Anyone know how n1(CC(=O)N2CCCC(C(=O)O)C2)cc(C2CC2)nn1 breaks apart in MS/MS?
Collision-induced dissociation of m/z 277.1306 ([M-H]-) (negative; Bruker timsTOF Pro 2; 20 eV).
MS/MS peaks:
233.1415 / 100; 277.1315 / 92; 128.0720 / 37; 137.0725 / 26; 122.0715 / 8
CCS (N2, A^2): 169.6
